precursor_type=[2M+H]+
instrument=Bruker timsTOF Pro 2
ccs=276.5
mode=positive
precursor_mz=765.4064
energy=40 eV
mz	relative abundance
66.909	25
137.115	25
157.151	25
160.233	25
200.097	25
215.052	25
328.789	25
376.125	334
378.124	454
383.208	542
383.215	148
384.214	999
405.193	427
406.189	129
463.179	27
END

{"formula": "C21H26N4O3", "fragments": "383.208 C21H27N4O3+"}
